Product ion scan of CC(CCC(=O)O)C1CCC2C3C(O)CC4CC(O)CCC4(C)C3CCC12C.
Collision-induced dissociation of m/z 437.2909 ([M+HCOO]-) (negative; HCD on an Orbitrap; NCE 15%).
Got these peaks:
44.9976 6
391.2836 100
437.2888 8
